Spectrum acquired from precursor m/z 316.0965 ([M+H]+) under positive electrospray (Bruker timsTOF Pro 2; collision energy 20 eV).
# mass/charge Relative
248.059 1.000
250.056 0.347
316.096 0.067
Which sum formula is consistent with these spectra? C15H14ClN5O
Canonical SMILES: O=C(NCCn1ccnc1)c1cc(-c2ccccc2Cl)[nH]n1
